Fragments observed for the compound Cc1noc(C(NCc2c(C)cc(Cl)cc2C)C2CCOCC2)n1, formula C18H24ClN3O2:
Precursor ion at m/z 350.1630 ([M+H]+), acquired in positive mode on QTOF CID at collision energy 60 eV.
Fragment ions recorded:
small: m/z 103.0546 138.0240
medium: m/z 91.0554 115.0551 117.0707 118.0782 125.0161
large: m/z 153.0471
Collision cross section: 181.3
